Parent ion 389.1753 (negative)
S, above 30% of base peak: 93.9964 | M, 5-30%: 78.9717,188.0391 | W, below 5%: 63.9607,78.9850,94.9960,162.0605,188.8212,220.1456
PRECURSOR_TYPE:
[M+HCOO]-
Calc. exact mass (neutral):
344.1770
Which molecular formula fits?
C16H28N2O4S
Key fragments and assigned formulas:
220.1456 C14H20O2-, 188.0391 C7H10NO3S-, 93.9964 CH4NO2S-, 78.9717 HNO2S-
Structure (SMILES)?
CCOC1CC(NC(=O)C2CCN(S(C)(=O)=O)CC2)C12CCC2
Instrument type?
Bruker timsTOF Pro 2
Energy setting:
60 eV
Collision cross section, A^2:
206.8
